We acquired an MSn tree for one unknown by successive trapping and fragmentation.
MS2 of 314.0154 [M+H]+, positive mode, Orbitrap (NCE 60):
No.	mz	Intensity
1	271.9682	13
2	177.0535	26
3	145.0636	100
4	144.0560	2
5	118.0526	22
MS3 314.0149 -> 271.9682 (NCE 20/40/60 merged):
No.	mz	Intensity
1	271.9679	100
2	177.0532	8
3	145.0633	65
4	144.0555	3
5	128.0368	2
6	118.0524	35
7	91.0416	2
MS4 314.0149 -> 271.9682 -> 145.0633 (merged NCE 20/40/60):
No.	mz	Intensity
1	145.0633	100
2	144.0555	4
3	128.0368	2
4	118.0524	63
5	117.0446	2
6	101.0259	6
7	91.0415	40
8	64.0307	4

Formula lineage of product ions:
C11H13IN3+ -(C3H6)-> C8H7IN3+ -(I)-> C8H7N3+
Question: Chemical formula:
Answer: C11H12IN3
Question: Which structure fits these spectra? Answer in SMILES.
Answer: CC(C)Nc1ncnc2ccc(I)cc12
